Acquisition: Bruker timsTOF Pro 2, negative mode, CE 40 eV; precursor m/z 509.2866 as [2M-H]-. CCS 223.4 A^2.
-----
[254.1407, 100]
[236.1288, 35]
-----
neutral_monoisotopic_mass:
255.1471
Deduce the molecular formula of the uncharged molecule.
C13H21NO4
Assign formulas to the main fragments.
254.1407 C13H20NO4-; 236.1288 C13H18NO3-
Which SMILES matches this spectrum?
O=C(O)C1CCCC(C(=O)NCC2(CO)CC2)C1
Identify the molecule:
3-({[1-(hydroxymethyl)cyclopropyl]methyl}carbamoyl)cyclohexane-1-carboxylic acid
